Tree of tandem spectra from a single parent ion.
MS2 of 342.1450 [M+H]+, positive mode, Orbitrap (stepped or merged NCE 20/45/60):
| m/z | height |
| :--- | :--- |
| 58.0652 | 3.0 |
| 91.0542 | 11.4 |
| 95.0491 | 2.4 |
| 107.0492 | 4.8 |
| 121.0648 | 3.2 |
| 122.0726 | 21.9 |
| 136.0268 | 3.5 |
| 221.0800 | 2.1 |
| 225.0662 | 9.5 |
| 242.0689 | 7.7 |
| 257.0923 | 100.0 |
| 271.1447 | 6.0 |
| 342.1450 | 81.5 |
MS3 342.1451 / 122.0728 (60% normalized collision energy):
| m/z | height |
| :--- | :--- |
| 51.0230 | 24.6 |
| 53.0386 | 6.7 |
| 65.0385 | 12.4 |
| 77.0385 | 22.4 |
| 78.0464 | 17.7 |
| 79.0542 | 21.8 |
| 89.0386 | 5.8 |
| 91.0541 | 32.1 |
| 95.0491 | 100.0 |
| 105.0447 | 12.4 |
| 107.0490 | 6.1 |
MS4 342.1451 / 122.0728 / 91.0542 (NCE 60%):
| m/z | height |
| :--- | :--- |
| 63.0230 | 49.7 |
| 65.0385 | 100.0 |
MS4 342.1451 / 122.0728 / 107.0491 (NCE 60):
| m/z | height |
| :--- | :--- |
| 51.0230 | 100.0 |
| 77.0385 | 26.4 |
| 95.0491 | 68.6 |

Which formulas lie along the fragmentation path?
C18H20N3O4+, minus C10H10N3O3 gives C8H10O+, minus CH3O gives C7H7+
C18H20N3O4+, minus C10H10N3O3 gives C8H10O+, minus CH3 gives C7H7O+
{"formula": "C18H19N3O4", "smiles": "CCC1NC(=O)N(c2ccc(Oc3ccc(C)c(OC)c3)nc2)C1=O", "name": "AUT1"}
